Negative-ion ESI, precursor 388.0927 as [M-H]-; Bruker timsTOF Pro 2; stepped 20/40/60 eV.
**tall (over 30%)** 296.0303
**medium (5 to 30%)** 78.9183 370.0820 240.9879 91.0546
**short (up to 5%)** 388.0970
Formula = C20H24BrNO2
Smiles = Cc1cc(CCC(=O)NC(C)C(O)Cc2ccccc2)ccc1Br
